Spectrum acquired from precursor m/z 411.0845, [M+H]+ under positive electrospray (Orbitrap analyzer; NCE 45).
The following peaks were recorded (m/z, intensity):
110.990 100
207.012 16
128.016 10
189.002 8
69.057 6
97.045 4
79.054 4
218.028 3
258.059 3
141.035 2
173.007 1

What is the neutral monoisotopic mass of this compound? 410.0770
Which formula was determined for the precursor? C18H20FN2O4S2+
Main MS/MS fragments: 189.002 C7H6FO3S+, 128.016 C5H6NOS+, 110.990 C5H3OS+, 97.045 C6H6F+, 69.057 C4H7N+
Assignment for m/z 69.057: C4H7N+
Which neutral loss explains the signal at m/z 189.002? C11H14N2OS
MolecularFormula: C18H19FN2O4S2
What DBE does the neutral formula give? 10
Does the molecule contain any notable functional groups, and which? amide; methoxy; sulfonamide; benzene ring; piperidine; pyrrolidine; thiophene
Tentative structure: COc1ccc(F)cc1S(=O)(=O)N1CC2CC1CC2NC(=O)c1cccs1
